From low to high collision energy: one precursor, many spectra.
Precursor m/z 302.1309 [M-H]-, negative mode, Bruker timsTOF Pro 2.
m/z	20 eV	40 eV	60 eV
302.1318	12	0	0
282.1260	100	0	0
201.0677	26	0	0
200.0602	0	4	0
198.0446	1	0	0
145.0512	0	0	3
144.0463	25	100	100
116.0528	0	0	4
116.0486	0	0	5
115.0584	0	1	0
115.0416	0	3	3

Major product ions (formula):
282.1260 C16H16N3O2-, 201.0677 C11H9N2O2-
Anyone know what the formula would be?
C16H18FN3O2
Structure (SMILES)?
N(C)CC1CC(F)CN1C(=O)c1cc2ccccc2c(=O)[nH]1
Molecule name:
3-[(2S,4S)-4-fluoro-2-[(methylamino)methyl]pyrrolidine-1-carbonyl]-1,2-dihydroisoquinolin-1-one
